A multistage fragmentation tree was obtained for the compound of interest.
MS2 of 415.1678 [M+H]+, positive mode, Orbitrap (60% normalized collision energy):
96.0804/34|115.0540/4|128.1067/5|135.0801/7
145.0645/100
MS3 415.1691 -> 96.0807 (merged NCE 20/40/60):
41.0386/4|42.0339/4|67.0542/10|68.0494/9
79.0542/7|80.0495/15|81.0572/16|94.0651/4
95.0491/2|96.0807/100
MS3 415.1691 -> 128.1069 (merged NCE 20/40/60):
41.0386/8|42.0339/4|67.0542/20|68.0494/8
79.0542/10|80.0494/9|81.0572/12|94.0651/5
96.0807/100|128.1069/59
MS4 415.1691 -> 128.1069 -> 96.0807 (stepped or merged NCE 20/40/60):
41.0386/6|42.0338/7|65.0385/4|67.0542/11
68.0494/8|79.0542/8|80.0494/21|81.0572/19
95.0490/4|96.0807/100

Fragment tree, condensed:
C22H27N2O4S+ -(C16H17NO4S)-> C6H10N+
C22H27N2O4S+ -(C15H13NO3S)-> C7H14NO+ -(CH4O)-> C6H10N+
Identify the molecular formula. C22H26N2O4S
Structural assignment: COCC1(O)CCN(C(=O)c2ccsc2NC(=O)c2ccc3c(c2)CCC3)CC1
